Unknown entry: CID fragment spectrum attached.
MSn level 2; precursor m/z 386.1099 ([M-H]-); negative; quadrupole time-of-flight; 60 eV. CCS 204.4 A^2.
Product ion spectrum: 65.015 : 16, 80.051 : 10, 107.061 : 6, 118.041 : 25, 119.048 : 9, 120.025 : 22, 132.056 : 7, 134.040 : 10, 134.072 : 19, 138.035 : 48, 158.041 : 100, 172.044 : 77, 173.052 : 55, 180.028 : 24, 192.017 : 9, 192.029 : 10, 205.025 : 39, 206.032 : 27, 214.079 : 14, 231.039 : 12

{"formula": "C18H18FN5O2S", "smiles": "Cc1sc(NC(=O)c2cn(CC3(C)COC3)nn2)nc1-c1ccc(F)cc1"}
